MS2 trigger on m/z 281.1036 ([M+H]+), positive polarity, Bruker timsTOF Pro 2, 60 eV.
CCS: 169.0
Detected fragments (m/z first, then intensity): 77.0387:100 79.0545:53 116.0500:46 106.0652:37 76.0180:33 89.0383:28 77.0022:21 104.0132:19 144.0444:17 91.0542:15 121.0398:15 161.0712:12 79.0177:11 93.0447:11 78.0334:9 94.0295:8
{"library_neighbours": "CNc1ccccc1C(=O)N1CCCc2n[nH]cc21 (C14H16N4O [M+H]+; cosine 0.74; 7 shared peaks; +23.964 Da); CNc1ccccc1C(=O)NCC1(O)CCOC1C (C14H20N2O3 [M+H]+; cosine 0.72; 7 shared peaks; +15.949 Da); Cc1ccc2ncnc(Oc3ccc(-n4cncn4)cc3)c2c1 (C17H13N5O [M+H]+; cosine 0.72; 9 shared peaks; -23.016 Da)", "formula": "C15H12N4O2", "fragments": "77.0387 C6H5+; 77.0022 C5HO+; 76.0180 C5H2N+", "diagnostic_ions": "77.0387 = phenyl", "smiles": "Cc1cccc2c(Oc3cncc(C(N)=O)c3)ncnc12"}
